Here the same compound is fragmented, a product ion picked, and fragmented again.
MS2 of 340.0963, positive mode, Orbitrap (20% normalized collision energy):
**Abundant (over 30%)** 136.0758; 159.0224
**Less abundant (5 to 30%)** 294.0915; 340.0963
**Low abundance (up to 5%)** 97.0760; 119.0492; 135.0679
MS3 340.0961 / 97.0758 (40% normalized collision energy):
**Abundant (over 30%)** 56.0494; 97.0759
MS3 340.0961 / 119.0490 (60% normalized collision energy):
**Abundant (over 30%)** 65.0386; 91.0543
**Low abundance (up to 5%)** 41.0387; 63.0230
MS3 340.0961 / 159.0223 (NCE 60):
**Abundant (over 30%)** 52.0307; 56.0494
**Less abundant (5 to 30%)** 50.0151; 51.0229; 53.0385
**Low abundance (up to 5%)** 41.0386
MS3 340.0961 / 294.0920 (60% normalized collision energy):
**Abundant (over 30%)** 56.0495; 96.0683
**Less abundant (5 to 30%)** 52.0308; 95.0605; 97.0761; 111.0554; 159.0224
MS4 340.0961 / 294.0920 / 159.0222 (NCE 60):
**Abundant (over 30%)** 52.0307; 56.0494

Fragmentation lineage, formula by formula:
C14H18N3O5S+, minus C9H9NO5S gives C5H9N2+
C14H18N3O5S+, minus C6H11N3O4S gives C8H7O+
C14H18N3O5S+, minus C9H11NO3 gives C5H7N2O2S+
C14H18N3O5S+, minus CH2O2 gives C13H16N3O3S+, minus C8H9NO gives C5H7N2O2S+
1. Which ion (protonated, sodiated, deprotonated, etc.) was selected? [M+H]+
2. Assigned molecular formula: C14H17N3O5S
3. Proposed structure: Cc1c(S(=O)(=O)NC(Cc2ccc(O)cc2)C(=O)O)cnn1C
